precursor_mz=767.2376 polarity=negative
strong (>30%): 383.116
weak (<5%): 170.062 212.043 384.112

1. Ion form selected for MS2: [2M-H]-
2. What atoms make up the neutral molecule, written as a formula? C22H16N4O3
3. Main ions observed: 383.116 C22H15N4O3-
4. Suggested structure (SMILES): O=C(Nc1ccc(Oc2ncccn2)cc1)c1cccc(Oc2ccncc2)c1
5. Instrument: Bruker timsTOF Pro 2
6. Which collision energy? 40 eV
7. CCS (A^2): 279.9
